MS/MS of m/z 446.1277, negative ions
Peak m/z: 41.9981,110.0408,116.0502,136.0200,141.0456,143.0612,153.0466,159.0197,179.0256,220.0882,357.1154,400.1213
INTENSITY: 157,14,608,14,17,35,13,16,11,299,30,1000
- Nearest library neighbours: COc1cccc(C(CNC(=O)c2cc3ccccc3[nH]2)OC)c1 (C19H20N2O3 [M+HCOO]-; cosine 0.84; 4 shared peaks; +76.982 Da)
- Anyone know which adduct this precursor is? [M+HCOO]-
- Formulas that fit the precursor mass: C13H27N3O7S2 (+1.1 ppm), C22H16FN5O2 (+1.7 ppm), C15H24N5O4PS (+2.1 ppm), C16H23F4NO4S (+2.8 ppm), C11H25Cl2N9OS (+3.8 ppm); 70 CHNOPSFCl formulas within 5 ppm
- Composition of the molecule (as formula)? C22H16FN5O2
- Can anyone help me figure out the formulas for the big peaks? 400.1213 C22H15FN5O2-, 220.0882 C14H10N3-, 143.0612 C9H7N2-, 41.9981 CNO-
- Fingerprint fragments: 41.9981 = cyanate
- SMILES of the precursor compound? NC(=O)c1cc(NC(=O)c2cn(-c3ccccc3)nc2-c2ccncc2)ccc1F
- Which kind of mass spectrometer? Orbitrap ID-X
- Which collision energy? NCE 15/20/60 merged
